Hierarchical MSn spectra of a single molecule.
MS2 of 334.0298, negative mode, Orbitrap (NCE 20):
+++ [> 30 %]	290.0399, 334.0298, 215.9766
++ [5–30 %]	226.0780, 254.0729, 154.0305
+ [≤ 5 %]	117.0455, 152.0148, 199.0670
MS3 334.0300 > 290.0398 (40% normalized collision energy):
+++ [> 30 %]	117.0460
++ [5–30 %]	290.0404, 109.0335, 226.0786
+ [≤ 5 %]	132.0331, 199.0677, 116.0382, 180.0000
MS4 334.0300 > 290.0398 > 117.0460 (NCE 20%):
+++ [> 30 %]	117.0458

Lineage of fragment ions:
C14H9FN3O4S- -(CO2)-> C13H9FN3O2S- -(C6H4FNO2S)-> C7H5N2-
Q: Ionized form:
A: [M-H]-
Q: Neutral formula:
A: C14H10FN3O4S
Q: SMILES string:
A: O=C(O)c1cc(F)ccc1NS(=O)(=O)c1c[nH]c2ncccc12
